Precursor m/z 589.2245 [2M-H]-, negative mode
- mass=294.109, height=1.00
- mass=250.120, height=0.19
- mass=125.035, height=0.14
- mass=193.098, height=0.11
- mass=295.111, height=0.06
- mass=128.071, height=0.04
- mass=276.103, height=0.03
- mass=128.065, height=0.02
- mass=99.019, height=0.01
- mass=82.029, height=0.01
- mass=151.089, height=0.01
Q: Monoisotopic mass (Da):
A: 295.1168
Q: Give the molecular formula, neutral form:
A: C13H17N3O5
Q: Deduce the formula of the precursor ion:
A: C26H33N6O10-
Q: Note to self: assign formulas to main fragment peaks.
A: 294.109 C13H16N3O5-, 250.120 C12H16N3O3-, 128.071 C6H10NO2-, 125.035 C5H5N2O2-
Q: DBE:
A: 7
Q: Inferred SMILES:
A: Cn1c(=O)ccn(CC(=O)N2CCCCC2C(=O)O)c1=O
Q: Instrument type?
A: Bruker timsTOF Pro 2
Q: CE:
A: 20/40/60 eV combined
Q: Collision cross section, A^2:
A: 238.1
